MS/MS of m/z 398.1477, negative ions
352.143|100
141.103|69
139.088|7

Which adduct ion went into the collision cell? [M+HCOO]-
Formula: C17H24ClN3O3
Major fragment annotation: 352.143 C17H23ClN3O3-; 141.103 C7H13N2O-; 139.088 C7H11N2O-
Top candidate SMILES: COC(CNC(=O)N1CCCC(NC(C)=O)C1)c1ccc(Cl)cc1
Instrument: Bruker timsTOF Pro 2
Which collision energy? 20/40/60 eV combined
CCS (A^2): 192.7
